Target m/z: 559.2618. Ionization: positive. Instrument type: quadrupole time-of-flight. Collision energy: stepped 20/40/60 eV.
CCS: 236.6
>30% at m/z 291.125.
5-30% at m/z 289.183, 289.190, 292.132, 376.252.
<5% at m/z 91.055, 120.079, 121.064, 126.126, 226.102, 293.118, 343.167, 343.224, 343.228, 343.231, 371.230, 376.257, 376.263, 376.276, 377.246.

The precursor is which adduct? [2M+Na]+. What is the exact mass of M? 268.1358. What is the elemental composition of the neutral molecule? C12H20N4OS. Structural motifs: amide; tertiary amine; piperazine; thiazole. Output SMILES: Cc1nc(N2CCN(C)CC2)sc1C(=O)N(C)C.
